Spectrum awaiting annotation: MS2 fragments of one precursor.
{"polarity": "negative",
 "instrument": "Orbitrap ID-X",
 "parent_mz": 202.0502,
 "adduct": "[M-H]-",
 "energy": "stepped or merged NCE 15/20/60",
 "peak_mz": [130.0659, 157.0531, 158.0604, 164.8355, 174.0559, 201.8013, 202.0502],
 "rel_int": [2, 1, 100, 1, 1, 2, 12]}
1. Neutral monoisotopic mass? 203.0582
2. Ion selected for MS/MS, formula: C11H8NO3-
3. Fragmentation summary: 158.0604 C10H8NO-
4. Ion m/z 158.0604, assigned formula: C10H8NO-
5. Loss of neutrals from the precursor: CO2 (carbon dioxide) to 158.0604
6. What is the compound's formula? C11H9NO3
7. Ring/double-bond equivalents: 8
8. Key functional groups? carboxylic acid; benzene ring; pyridine
9. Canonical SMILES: Cc1c(C(=O)O)[nH]c(=O)c2ccccc12
10. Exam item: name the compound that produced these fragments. 4-Methyl-1-oxo-1,2-dihydroisoquinoline-3-carboxylic acid
